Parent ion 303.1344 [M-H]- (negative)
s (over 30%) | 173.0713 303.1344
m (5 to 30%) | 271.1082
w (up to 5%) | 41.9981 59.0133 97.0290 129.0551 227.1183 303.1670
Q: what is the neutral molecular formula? C16H20N2O4. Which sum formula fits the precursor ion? C16H19N2O4-. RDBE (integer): 8. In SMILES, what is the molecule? C(=O)(NC(C)(COC)CC(=O)O)c1cccc2c1ccn2C. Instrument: Orbitrap ID-X. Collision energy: 20% (normalized).
